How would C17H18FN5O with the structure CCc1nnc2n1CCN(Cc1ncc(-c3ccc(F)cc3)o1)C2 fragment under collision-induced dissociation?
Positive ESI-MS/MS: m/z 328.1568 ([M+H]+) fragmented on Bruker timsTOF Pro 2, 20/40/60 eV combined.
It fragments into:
#1 '101.040','171'
#2 '121.046','909'
#3 '124.088','108'
#4 '137.082','82'
#5 '151.098','215'
#6 '152.106','414'
#7 '165.114','75'
#8 '176.051','302'
#9 '328.158','1000'
